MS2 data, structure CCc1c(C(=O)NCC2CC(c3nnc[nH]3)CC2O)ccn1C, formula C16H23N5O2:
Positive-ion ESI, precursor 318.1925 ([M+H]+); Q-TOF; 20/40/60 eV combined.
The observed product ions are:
- large: 136.076 [C8H10NO+]
- medium: 93.058 [C6H7N+] / 108.081 [C7H10N+] / 121.053
- small: 318.193 [C16H24N5O2+]
